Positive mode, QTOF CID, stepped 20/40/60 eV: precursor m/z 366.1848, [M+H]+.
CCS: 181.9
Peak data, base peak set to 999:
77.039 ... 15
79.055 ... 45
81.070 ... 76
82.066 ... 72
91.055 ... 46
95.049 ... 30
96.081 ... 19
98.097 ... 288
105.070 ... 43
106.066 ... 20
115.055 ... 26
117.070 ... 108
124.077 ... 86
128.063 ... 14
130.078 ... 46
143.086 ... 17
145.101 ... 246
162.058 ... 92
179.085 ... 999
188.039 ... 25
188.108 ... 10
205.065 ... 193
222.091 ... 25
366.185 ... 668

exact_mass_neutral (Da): 365.1773. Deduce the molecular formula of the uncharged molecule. C18H27N3O3S. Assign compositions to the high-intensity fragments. 162.058 C6H12NO2S+; 145.101 C11H13+; 124.077 C7H10NO+; 117.070 C9H9+; 98.097 C6H12N+; 91.055 C7H7+; 82.066 C5H8N+; 81.070 C6H9+. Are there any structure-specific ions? 91.055 = benzyl/tropylium. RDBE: 7. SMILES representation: C1CN(C(=O)NCC2CCCc3ccccc32)CCC1CS(N)(=O)=O. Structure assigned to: 4-(sulfamoylmethyl)-N-[(1,2,3,4-tetrahydronaphthalen-1-yl)methyl]piperidine-1-carboxamide.
